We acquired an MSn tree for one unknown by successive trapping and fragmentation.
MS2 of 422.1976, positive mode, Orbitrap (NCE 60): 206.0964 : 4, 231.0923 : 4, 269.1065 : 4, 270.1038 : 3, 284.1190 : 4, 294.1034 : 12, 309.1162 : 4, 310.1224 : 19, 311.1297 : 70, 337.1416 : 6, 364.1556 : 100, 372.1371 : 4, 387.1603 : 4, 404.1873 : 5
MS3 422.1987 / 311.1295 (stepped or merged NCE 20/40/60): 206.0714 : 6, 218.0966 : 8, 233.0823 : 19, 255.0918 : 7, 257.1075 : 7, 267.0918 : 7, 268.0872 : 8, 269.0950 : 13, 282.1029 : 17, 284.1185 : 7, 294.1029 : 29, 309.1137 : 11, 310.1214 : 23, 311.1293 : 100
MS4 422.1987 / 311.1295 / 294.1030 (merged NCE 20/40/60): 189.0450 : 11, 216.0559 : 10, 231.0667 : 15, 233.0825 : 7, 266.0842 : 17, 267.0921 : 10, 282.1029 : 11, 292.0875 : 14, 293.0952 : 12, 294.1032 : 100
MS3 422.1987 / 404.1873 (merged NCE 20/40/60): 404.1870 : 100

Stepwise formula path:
C26H24N5O+, minus C6H9NO gives C20H15N4+, minus H3N gives C20H12N3+
C26H24N5O+, minus H2O gives C26H22N5+
Q: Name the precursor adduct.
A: [M+H]+
Q: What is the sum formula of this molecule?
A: C26H23N5O
Q: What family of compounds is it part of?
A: Organoheterocyclic compounds > Quinolines and derivatives > Phenylquinolines
Q: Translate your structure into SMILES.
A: CC1(O)CC(c2nc(-c3ccc4ccc(-c5ccccc5)nc4c3)c3c(N)nccn23)C1
Q: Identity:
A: Linsitinib
